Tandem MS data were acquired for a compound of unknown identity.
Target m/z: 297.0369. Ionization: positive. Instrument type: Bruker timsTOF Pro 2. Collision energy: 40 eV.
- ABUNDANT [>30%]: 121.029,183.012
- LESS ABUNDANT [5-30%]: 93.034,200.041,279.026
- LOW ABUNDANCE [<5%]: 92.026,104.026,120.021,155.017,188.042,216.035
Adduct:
[M+H]+
Formula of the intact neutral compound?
C12H12N2O3S2
Top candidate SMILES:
Cc1csc(NC(=O)c2ccc(S(C)(=O)=O)cc2)n1
